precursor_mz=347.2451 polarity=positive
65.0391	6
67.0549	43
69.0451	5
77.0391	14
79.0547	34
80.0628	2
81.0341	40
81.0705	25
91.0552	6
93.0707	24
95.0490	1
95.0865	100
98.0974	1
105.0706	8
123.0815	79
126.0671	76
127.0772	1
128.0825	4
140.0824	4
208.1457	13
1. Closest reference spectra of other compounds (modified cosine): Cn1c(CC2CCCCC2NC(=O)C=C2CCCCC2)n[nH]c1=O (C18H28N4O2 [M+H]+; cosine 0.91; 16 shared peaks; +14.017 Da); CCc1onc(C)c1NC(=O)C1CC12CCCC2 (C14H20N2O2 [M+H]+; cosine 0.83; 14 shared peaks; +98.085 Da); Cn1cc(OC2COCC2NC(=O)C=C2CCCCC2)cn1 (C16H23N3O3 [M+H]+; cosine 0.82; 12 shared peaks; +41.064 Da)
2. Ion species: [M+H]+
3. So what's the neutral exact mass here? 346.2369
4. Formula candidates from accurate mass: C17H35N2O3P (-2.0 ppm), C19H30N4O2 (+2.7 ppm), C9H28F2N10O2 (+3.9 ppm), C16H31F5N2 (-8.4 ppm), C17H29F3N4 (+9.8 ppm); 16 CHNOPSFCl formulas within 10 ppm
5. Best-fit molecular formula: C19H30N4O2
6. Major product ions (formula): 126.0671 C5H8N3O+, 123.0815 C8H11O+, 95.0865 C7H11+
7. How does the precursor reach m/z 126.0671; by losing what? C14H23NO
8. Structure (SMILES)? Cn1nc(CC2CCCCC2NC(=O)C=C2CCCCC2)n(C)c1=O
9. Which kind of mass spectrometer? Bruker timsTOF Pro 2
10. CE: 60 eV
11. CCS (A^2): 192.9
